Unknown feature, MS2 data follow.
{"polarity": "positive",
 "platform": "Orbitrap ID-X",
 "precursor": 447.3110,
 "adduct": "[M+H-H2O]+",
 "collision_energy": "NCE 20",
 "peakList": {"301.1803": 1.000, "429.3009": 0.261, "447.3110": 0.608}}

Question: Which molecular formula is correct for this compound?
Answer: C27H44O6
Question: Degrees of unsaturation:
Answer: 6
Question: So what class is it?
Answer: Steroids and steroid derivatives
Question: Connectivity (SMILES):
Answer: CC(C)CCC(O)C(C)(O)C1CCC2(O)C3=CC(=O)C4CC(O)C(O)CC4(C)C3CCC12C
Question: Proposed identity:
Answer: Ponasterone A
Question: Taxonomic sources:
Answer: Taxus cuspidata, Taxus brevifolia, Pteridium aquilinum, Taxus wallichiana and 4 more
